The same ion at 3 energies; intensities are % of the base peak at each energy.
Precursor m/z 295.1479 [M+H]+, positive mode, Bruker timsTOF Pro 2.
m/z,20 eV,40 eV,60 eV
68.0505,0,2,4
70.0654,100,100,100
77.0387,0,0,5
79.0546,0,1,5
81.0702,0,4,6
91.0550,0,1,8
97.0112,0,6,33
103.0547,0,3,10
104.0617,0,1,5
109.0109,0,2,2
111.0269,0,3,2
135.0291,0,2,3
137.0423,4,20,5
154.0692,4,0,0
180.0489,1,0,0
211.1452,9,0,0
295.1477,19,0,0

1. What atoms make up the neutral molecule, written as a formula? C15H22N2O2S
2. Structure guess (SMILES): OC1CCC(NC(=O)N2CCCC2c2cccs2)CC1
